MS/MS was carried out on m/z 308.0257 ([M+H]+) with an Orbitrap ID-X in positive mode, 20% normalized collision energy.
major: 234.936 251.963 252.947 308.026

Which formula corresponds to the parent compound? C9H14IN3O. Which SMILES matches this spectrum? CCC(C)NC(=O)c1nn(C)cc1I.
